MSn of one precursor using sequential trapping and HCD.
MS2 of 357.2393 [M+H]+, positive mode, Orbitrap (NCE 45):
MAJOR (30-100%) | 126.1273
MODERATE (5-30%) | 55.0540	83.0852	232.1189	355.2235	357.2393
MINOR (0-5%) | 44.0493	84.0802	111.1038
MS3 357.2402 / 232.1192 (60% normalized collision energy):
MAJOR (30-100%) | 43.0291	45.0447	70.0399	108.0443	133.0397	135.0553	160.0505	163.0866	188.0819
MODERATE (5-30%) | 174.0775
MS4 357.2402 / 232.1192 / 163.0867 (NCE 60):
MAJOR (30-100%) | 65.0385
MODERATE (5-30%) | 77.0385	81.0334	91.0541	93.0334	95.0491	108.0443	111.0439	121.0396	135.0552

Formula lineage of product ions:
C19H29N6O+, minus C8H15N gives C11H14N5O+
FORMULA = C19H28N6O
SMILES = CCOc1ccc(Nc2nc(N)nc(CN3CC(C)CC(C)C3)n2)cc1
